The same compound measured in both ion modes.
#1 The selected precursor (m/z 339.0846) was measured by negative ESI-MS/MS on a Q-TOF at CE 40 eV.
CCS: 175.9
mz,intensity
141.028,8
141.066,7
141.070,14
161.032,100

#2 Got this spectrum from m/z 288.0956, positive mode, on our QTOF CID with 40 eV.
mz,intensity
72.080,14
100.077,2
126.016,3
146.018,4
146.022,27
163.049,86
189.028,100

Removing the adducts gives 304.1152 from 339.0846 as [M+Cl]-; 304.1149 from 288.0956 as [M+H-NH3]+.
1. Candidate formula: C12H15F3N4O2
2. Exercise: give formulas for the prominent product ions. from the [M+H-NH3]+ precursor, 189.028 C7H4F3N2O+, 163.049 C6H6F3N2+, 146.022 C6H3F3N+, 72.080 C4H10N+
3. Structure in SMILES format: CC(C)(CNC(=O)Nc1cc(C(F)(F)F)ccn1)C(N)=O
4. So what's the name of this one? 2,2-dimethyl-3-({[4-(trifluoromethyl)pyridin-2-yl]carbamoyl}amino)propanamide
